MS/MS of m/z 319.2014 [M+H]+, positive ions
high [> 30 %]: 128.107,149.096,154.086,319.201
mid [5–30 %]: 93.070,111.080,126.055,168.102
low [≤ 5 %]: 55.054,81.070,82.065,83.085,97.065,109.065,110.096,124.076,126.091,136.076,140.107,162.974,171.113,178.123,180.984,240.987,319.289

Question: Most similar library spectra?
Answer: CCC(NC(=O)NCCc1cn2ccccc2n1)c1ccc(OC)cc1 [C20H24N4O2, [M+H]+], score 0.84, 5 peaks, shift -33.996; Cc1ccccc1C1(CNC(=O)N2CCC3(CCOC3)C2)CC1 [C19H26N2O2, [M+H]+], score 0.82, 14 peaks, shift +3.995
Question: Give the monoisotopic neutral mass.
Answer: 318.1943
Question: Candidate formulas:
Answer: C18H26N2O3 (-0.7 ppm), C12H27N6O2P (+2.6 ppm), C11H26N8OS (-2.8 ppm), C11H23FN8O2 (+4.2 ppm), C18H29ClF2 (+4.8 ppm); 10 CHNOPSFCl formulas within 5 ppm
Question: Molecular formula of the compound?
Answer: C18H26N2O3
Question: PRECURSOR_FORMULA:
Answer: C18H27N2O3+
Question: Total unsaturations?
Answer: 7
Question: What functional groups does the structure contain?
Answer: phenol, urea, benzene ring, pyrrolidine
Question: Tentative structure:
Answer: Cc1cc(CCNC(=O)N2CCC3(CCOC3)C2)cc(C)c1O
Question: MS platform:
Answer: Orbitrap ID-X
Question: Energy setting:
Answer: 20% (normalized)
